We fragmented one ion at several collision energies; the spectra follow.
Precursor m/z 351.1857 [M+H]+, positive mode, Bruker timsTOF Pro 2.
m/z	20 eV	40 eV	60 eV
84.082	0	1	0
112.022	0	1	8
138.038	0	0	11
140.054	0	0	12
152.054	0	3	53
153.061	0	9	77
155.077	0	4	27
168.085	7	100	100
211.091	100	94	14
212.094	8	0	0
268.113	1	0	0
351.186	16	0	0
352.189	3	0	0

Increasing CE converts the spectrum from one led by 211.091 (C10H15N2OS+) to one led by 168.085 (C9H14NS+).
Formula	C17H26N4O2S
Smiles	CC(C)(C)c1csc(CCNC(=O)N2CC(=O)N(CC3CC3)C2)n1
